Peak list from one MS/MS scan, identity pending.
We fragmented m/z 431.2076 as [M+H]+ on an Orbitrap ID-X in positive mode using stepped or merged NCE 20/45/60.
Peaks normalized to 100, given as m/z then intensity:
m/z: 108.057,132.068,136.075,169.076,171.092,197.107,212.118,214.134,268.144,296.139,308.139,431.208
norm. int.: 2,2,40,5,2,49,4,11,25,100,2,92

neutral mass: 430.2005
precursor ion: C25H27N4O3+
fragments: 296.139 C17H18N3O2+, 268.144 C16H18N3O+, 214.134 C13H16N3+, 197.107 C13H13N2+, 136.075 C8H10NO+
formula: C25H26N4O3
rdbe: 15
groups: amide; lactam; methoxy; benzene ring; pyridine; piperidine
smiles: c1cc2cccnc2nc1C1CCN(C(=O)C2CC(=O)N(c3cccc(OC)c3)C2)CC1
name: 1-(3-methoxyphenyl)-4-[4-(1,8-naphthyridin-2-yl)piperidine-1-carbonyl]pyrrolidin-2-one
